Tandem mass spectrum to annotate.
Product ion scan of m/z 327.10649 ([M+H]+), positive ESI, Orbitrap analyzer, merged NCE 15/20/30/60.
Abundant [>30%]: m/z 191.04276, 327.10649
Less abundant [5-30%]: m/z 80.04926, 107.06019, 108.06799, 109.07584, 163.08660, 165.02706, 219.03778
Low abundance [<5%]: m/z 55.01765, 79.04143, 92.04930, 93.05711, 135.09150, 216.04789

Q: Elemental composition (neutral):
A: C14H13F3N4O2
Q: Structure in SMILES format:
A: CC(C(=O)NCc1ccncc1)n1nc(C(F)(F)F)ccc1=O
